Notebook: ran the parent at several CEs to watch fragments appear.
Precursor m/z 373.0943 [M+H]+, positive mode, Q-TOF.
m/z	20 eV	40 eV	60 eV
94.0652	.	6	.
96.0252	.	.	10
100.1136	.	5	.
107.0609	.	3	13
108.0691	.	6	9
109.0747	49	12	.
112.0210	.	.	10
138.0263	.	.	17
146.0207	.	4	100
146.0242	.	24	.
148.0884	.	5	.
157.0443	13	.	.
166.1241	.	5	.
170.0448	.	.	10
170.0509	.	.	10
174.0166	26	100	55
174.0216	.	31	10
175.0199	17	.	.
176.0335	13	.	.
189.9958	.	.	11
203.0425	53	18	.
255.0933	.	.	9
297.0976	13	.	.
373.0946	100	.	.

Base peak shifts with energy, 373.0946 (C15H16F3N4O2S+) first, then 146.0207 (C6H3F3N+) at the top of the ramp.
1. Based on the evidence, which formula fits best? C15H15F3N4O2S
2. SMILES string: Cn1cc(C2CS(=O)CCN2C(=O)c2ccc(C(F)(F)F)nc2)cn1
